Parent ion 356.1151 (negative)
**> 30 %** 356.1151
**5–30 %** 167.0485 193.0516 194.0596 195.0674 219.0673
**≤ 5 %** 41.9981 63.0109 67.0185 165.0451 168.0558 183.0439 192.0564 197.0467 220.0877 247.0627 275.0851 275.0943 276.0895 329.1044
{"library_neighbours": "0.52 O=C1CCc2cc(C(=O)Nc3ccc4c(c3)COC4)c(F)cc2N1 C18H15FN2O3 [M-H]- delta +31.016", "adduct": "[M-H]-", "neutral_mass": "357.1226", "formula": "C20H15N5O2", "fragments": "219.0673 C13H7N4-, 195.0674 C11H7N4-, 194.0596 C11H6N4-, 193.0516 C11H5N4-, 167.0485 C10H5N3-", "diagnostic_ions": "41.9981 = cyanate", "smiles": "C#CCNC(=O)c1cc(-c2cccnc2)nc2c1cnn2Cc1ccco1", "instrument": "Orbitrap ID-X", "collision_energy": "NCE 20/30/45/60 merged"}
